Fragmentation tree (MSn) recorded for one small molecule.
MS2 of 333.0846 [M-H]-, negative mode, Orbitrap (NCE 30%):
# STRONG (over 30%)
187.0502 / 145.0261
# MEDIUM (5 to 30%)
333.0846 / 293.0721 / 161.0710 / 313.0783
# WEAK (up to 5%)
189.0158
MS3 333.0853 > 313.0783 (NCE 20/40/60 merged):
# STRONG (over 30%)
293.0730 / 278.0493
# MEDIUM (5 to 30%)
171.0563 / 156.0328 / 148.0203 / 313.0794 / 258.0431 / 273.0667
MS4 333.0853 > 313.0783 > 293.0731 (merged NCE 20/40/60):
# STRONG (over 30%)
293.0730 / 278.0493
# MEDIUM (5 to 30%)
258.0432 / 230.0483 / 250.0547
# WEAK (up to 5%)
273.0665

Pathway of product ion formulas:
C17H12F3N2O2- -(FH)-> C17H11F2N2O2- -(FH)-> C17H10FN2O2-
FORMULA: C17H13F3N2O2
SMILES: CN1C(=O)Cc2cc(NC(=O)c3ccccc3C(F)(F)F)ccc21
